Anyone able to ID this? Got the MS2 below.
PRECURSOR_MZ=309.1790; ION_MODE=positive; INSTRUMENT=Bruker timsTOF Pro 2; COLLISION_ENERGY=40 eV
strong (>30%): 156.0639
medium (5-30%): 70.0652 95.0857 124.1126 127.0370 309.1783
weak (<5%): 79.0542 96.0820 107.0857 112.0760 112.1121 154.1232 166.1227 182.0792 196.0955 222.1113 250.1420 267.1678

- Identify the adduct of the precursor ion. [M+H]+
- Deduce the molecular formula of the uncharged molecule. C14H23F3N2O2
- Structure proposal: CC(=O)N1CCCC1C1CCCN1CCOCC(F)(F)F
